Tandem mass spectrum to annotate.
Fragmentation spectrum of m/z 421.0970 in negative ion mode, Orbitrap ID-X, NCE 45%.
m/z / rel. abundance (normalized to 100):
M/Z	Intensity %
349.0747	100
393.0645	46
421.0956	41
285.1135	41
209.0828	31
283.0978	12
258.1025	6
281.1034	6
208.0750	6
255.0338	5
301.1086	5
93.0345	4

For [M-H]- the neutral molecule weighs 421.0970 + 1.0073 = 422.1043.
Of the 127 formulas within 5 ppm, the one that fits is C21H18N4O4S (-1.4 ppm, RDBE 15).
Proposed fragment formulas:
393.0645 C19H13N4O4S-, loss of ethylene (C2H4)
281.1034 C15H13N4O2-, loss of C6H4O2S
255.0338 C12H7N4OS-, loss of C9H10O3
209.0828 C12H9N4-, loss of C9H8O4S
Name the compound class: Pyridines and derivatives / Bipyridines and oligopyridines
Formula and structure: C21H18N4O4S; CCOC(=O)c1cnc2ccc(-c3cncc(NS(=O)(=O)c4ccccc4)c3)cn12
